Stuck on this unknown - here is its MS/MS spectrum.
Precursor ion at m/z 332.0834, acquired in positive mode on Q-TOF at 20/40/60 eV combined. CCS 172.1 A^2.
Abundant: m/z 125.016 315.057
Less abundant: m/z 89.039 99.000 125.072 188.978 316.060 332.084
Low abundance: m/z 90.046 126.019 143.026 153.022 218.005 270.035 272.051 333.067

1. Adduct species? [M+H]+
2. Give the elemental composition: C13H18ClN3O3S
3. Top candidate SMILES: Cc1cc(Cl)ccc1S(=O)(=O)NCC1CCN(C(N)=O)C1
